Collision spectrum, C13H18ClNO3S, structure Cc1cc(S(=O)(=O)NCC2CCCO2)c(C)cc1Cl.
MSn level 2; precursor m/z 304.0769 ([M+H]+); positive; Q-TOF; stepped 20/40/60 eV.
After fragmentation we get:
77.0389: 57 (C6H5+); 84.0809: 56 (C5H10N+); 85.0651: 21 (C5H9O+); 103.0547: 91 (C8H7+); 139.0316: 100 (C8H8Cl+); 202.9936: 33 (C8H8ClO2S+)
CCS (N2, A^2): 165.7
